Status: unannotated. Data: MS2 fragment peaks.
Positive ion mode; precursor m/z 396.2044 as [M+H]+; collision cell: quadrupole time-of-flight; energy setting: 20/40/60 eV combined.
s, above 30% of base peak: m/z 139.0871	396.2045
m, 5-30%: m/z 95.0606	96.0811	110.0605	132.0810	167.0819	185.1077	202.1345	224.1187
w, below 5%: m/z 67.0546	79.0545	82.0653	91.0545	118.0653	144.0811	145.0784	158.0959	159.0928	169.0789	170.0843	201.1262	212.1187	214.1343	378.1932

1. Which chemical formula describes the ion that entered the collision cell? C21H26N5O3+
2. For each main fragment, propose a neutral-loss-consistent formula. 202.1345 C12H16N3+, 139.0871 C7H11N2O+, 96.0811 C6H10N+
3. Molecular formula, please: C21H25N5O3
4. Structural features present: amide, imide, urea, benzene ring, pyrazole
5. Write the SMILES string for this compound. Cc1ccc(-n2nc(C)c(NC(=O)CN3C(=O)NC4(CCCC4)C3=O)c2C)cc1
6. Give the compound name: N-[3,5-dimethyl-1-(4-methylphenyl)-1H-pyrazol-4-yl]-2-{2,4-dioxo-1,3-diazaspiro[4.4]nonan-3-yl}acetamide
